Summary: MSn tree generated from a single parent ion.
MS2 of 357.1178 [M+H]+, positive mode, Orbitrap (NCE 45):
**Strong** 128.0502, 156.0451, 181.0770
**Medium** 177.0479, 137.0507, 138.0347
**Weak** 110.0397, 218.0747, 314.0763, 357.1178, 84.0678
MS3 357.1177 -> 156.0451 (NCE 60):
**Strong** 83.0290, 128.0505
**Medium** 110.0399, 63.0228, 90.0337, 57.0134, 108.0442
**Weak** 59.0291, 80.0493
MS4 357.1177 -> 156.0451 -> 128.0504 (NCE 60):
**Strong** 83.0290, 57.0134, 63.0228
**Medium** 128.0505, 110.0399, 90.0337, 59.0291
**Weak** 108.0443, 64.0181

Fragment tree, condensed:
C18H18FN4OS+ -(C8H12FN3S)-> C10H6NO+ -(CO)-> C9H6N+
Proposed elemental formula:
C18H17FN4OS
2D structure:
Cc1cc(F)cnc1C(=O)N1CCN(c2nsc3ccccc23)CC1
